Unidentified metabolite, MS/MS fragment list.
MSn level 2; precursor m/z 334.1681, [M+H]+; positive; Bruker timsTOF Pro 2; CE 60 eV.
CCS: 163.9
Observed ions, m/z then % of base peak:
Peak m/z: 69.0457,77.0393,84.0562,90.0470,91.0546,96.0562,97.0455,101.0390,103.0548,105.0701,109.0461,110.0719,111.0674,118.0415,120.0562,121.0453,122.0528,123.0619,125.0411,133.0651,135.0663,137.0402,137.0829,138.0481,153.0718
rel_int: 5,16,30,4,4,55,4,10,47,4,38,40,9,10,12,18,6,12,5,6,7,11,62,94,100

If [M+H]+ is correct, the neutral compound is 334.1681 - 1.0073 = 333.1608 Da.
10 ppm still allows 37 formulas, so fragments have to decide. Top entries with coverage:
C16H20FN5O2 +2.2 ppm, 99%
C16H23N5OS -4.5 ppm, 91%
C11H21ClFN9 +4.7 ppm, 94%
C11H18F3N9 -8.7 ppm, 97%
Tied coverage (C16H20FN5O2 / C11H18F3N9). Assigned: C16H20FN5O2 | +2.2 ppm | RDBE 9
Fragments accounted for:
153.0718 C9H10FO+, loss of C7H11N5O
121.0453 C8H6F+, loss of C8H15N5O2
109.0461 C7H6F+, loss of C9H15N5O2; fluorobenzyl
103.0548 C8H7+, loss of C8H14FN5O2
84.0562 C3H6N3+, loss of C13H15FN2O2
Annotated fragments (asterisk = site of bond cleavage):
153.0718 *CCc1ccc(OC)c(F)c1
121.0453 *CCc1ccc(*)c(F)c1
109.0461 *Cc1ccc(*)c(F)c1
84.0562 *c1nnc(C)n1*
Our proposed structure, COc1ccc(CCNC(=O)C2Cn3c(C)nnc3CN2)cc1F, matches the formula C16H20FN5O2.
